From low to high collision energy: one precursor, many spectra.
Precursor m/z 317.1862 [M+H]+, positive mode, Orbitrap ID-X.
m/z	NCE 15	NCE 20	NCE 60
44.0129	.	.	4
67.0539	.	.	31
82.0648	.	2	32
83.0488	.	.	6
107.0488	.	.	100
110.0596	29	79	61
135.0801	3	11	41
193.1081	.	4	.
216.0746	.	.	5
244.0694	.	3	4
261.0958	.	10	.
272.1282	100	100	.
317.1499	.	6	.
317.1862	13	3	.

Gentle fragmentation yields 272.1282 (C16H18NO3+) as the main ion, while stronger fragmentation makes 107.0488 (C7H7O+) the main ion.
1. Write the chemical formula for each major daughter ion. 272.1282 C16H18NO3+; 135.0801 C9H11O+; 110.0596 C6H8NO+; 107.0488 C7H7O+; 82.0648 C5H8N+; 67.0539 C5H7+
2. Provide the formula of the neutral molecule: C18H24N2O3
3. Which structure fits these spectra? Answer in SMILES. CCOc1ccc(CC(=O)NCC(c2ccco2)N(C)C)cc1
